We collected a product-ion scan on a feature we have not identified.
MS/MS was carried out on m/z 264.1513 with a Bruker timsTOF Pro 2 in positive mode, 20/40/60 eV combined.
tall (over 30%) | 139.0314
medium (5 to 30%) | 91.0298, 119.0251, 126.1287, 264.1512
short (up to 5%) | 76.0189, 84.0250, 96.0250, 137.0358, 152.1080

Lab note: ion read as [M+H]+, so M = 264.1513 - 1.0073 = 263.1440 Da.
10 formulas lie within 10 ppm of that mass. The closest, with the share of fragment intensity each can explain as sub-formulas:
C16H22ClN -0.2 ppm, 80%
C14H18FN3O +2.4 ppm, 98%
C12H23FNO2P -3.9 ppm, 34%
C13H23ClFNO -4.5 ppm, 32%
C17H17N3 +6.7 ppm, 80%
The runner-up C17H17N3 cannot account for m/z 119.0251, which C14H18FN3O explains as C6H3N2O+.
Preferred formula C14H18FN3O -- +2.4 ppm, RDBE 7, strongest fragment support.
Product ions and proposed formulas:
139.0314 C6H4FN2O+, loss of C8H15N
126.1287 C8H16N+, loss of C6H3FN2O
119.0251 C6H3N2O+, loss of C8H16FN
Fragments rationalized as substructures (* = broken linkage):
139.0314 *C(=O)Nc1ccc(F)nc1
126.1287 *N1CCC(C2CCC2)C1
119.0251 *C(=O)Nc1ccc(*)nc1
What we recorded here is 3-cyclobutyl-N-(6-fluoropyridin-3-yl)pyrrolidine-1-carboxamide, with formula C14H18FN3O and SMILES O=C(Nc1ccc(F)nc1)N1CCC(C2CCC2)C1.
